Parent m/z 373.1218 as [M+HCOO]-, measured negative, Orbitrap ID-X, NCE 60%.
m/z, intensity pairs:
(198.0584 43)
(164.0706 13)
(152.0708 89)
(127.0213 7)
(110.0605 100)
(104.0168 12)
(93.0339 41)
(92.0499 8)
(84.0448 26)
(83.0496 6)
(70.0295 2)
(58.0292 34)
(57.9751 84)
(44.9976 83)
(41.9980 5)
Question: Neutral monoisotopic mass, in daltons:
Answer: 328.1245
Question: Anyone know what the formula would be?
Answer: C18H20N2O2S
Question: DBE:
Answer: 10
